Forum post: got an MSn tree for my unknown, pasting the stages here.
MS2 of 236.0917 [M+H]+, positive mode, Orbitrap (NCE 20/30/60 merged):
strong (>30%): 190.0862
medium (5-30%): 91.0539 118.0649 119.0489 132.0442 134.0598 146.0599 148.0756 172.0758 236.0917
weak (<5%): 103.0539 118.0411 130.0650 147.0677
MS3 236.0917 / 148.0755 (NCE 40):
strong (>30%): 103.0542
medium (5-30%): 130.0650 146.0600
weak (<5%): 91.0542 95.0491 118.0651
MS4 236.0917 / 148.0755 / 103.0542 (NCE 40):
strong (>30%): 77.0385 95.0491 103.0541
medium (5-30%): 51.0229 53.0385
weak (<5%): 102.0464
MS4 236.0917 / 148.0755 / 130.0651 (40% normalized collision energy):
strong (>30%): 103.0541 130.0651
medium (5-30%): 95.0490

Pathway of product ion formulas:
C12H14NO4+, minus C3H4O3 gives C9H10NO+, minus CH3NO gives C8H7+
C12H14NO4+, minus C3H4O3 gives C9H10NO+, minus H2O gives C9H8N+
Formula: C12H13NO4
Smiles: CC(O)(CN1Cc2ccccc2C1=O)C(=O)O
